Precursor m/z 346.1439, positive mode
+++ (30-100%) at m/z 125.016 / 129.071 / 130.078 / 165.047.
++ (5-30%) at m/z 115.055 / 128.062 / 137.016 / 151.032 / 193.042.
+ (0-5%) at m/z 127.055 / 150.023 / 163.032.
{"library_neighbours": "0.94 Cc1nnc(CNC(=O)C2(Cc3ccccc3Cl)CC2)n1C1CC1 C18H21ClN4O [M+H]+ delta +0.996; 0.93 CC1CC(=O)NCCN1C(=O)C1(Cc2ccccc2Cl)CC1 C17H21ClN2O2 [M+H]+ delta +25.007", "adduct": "[M+H]+", "formula": "C17H20ClN5O", "precursor_ion": "C17H21ClN5O+", "fragments": "165.047 C10H10Cl+, 130.078 C10H10+, 129.071 C10H9+", "diagnostic_ions": "125.016 = chlorobenzyl", "smiles": "O=C(N1CCCC(c2nnn[nH]2)C1)C1(Cc2ccccc2Cl)CC1", "instrument": "Bruker timsTOF Pro 2", "collision_energy": "40 eV", "ccs": "171.9"}
